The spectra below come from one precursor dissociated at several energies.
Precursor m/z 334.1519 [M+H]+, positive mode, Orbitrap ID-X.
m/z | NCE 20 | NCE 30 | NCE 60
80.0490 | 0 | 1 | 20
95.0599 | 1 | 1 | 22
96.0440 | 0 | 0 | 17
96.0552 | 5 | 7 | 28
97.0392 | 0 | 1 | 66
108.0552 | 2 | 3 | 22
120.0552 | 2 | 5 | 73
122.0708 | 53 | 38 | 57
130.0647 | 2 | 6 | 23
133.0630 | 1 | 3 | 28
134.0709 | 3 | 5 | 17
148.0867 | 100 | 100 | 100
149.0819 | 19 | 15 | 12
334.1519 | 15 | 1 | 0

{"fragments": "149.0819 C7H9N4+; 148.0867 C8H10N3+; 134.0709 C7H8N3+; 133.0630 C7H7N3+; 122.0708 C6H8N3+; 120.0552 C6H6N3+; 108.0552 C5H6N3+; 96.0552 C4H6N3+", "formula": "C16H15N9", "smiles": "c1cnc(N2CCN(c3nn4nnnc4c4ccccc34)CC2)nc1", "name": "2-(4-{[1,2,3,4]TETRAZOLO[5,1-A]PHTHALAZIN-6-YL}PIPERAZIN-1-YL)PYRIMIDINE"}
